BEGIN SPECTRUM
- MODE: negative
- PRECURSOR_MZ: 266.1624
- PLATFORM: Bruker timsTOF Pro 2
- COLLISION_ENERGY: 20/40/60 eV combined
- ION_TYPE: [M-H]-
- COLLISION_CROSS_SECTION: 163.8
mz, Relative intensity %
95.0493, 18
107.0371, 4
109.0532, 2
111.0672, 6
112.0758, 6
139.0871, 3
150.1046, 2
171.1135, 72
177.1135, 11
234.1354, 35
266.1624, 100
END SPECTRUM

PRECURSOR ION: C12H20N5O2-
NEUTRAL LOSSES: CH4O (methanol) to 234.1354
FORMULA: C12H21N5O2
GROUPS: amide, methoxy, tertiary amine, pyrrolidine
SMILES: CNC(=O)C1(COC)CCCN1Cc1nc(C)n[nH]1
